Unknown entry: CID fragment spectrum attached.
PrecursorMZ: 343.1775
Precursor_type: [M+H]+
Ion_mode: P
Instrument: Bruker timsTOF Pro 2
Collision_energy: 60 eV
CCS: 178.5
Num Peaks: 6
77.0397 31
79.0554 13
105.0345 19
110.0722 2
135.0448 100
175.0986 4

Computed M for [M+H]+: 343.1775 - 1.0073 = 342.1702
Taking C18H22N4O3 from the 46 candidates at 10 ppm (+3.0 ppm error, RDBE 10).
Subformula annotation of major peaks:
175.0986 C9H11N4+, loss of C9H12O3
135.0448 C8H7O2+, loss of C10H16N4O
105.0345 C7H5O+, loss of C11H18N4O2
79.0554 C6H7+, loss of C12H16N4O3
77.0397 C6H5+, loss of C12H18N4O3; phenyl
Structural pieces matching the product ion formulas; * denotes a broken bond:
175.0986 *C1CC(c2nc(C3CC3)n[nH]2)N(*)C1
135.0448 *Cc1cccc2c1OCO2
Answer: C18H22N4O3, COC1CC(c2nc(C3CC3)n[nH]2)N(Cc2cccc3c2OCO3)C1
Stereo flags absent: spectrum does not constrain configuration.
